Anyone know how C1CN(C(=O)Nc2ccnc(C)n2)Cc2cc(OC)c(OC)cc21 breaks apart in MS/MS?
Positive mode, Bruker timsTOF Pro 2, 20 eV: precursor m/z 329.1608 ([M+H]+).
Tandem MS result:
111.057 6
136.051 52 C6H6N3O+
165.092 4 C10H13O2+
177.093 2 C11H13O2+
194.118 100 C11H16NO2+
205.074 3
220.097 35 C12H14NO3+
329.161 72 C17H21N4O3+
Collision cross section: 188.7
